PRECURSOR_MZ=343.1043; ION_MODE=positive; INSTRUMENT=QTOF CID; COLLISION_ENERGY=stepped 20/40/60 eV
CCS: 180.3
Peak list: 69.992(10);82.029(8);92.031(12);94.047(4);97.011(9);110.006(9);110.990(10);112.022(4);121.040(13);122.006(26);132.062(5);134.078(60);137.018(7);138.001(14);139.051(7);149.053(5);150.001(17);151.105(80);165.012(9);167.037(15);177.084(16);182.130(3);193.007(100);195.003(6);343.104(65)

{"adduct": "[M+H]+", "neutral_mass": "342.0962", "precursor_ion": "C14H17F2N4O2S+", "fragments": "193.007 C8H5N2O2S+; 177.084 C7H11F2N2O+; 151.105 C6H13F2N2+; 150.001 C7H4NOS+; 134.078 C6H10F2N+; 122.006 C6H4NS+; 121.040 C6H5N2O+; 92.031 C3H4F2N+", "formula": "C14H16F2N4O2S", "rdbe": "8", "groups": "tertiary amine, urea, pyrrolidine, thiophene", "smiles": "FC(F)CN1CCC(NC(=O)Nc2cc(-c3cccs3)on2)C1"}
